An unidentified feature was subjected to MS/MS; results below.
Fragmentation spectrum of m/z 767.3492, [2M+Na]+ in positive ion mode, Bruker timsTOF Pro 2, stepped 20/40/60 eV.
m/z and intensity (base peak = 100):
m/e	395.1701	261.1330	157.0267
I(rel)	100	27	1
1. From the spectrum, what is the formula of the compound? C19H24N4O4
2. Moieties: amide; phenol; benzene ring; piperidine
3. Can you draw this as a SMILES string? c1(C2CCN(C(=O)CCNC(=O)c3ccc(C)cc3O)CC2)nc(C)no1
